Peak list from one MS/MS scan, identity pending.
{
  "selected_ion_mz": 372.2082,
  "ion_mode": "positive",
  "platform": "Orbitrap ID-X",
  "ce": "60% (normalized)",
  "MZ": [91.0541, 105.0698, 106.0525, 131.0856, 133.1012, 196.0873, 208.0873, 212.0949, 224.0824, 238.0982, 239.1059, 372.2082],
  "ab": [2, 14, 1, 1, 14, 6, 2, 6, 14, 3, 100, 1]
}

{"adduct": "[M+H]+", "formula": "C24H25N3O", "smiles": "COc1ccc(-n2cnc3cc(NCc4ccc(C(C)C)cc4)ccc32)cc1"}
